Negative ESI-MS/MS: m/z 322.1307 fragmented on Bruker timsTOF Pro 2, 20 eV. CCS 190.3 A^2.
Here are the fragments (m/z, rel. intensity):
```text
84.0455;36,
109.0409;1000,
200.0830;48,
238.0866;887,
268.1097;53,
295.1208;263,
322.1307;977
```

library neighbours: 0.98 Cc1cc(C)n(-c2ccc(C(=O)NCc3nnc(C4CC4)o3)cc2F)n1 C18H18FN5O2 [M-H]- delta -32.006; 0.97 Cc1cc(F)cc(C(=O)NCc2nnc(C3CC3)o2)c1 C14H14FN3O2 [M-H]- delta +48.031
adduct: [M-H]-
candidate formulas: C9H18F5N5O2 (-0.3 ppm), C17H17N5O2 (-0.8 ppm), C14H26FNO2S2 (-2.9 ppm), C10H22FN7S2 (+5.5 ppm); 33 CHNOPSFCl formulas within 10 ppm
formula: C17H17N5O2
precursor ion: C17H16N5O2-
smiles: Cc1cnn(-c2ccc(C(=O)NCc3nnc(C4CC4)o3)cc2)c1
